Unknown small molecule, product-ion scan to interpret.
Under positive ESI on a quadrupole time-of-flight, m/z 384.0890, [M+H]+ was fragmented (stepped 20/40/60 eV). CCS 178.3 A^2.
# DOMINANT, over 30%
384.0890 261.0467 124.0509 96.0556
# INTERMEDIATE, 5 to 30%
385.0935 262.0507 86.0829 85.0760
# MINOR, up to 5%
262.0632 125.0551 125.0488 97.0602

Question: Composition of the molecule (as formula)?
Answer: C15H18ClN5O3S
Question: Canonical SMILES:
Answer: O=C(CCc1nnc[nH]1)N1CCN(S(=O)(=O)c2ccccc2Cl)CC1
